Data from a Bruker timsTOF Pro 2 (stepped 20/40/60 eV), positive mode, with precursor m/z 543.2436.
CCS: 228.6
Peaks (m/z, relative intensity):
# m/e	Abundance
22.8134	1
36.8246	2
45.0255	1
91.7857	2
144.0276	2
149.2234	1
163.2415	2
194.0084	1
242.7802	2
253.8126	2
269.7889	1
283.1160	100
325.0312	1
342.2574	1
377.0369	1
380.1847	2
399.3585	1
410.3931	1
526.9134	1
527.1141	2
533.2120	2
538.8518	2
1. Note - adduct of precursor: [2M+Na]+
2. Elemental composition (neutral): C13H16N4O2
3. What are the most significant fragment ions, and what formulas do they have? 283.1160 C13H16N4NaO2+
